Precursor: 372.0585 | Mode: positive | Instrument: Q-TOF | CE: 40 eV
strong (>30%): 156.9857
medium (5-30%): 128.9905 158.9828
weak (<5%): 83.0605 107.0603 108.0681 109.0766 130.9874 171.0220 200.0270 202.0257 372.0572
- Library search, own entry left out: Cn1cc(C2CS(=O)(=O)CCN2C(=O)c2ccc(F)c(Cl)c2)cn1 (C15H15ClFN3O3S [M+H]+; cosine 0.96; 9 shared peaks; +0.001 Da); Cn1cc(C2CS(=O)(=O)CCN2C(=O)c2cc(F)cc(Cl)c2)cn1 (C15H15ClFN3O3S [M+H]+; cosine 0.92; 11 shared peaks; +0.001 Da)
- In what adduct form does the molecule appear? [M+H]+
- What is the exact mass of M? 371.0507
- Empirical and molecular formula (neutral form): C15H15ClFN3O3S
- Write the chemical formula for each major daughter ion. 200.0270 C9H8ClFNO+; 128.9905 C6H3ClF+; 108.0681 C6H8N2+
- SMILES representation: Cn1cc(C2CS(=O)(=O)CCN2C(=O)c2ccc(Cl)c(F)c2)cn1
